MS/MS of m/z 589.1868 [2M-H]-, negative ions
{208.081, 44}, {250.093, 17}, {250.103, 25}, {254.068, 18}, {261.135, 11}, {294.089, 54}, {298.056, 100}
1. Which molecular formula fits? C15H18ClNO3
2. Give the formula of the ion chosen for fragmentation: C30H35Cl2N2O6-
3. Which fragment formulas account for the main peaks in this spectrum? 294.089 C15H17ClNO3-
4. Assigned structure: Cc1cc(Cl)c(C(=O)N2CCCC2CC(=O)O)cc1C
5. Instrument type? Bruker timsTOF Pro 2
6. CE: stepped 20/40/60 eV
7. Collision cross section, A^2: 229.1
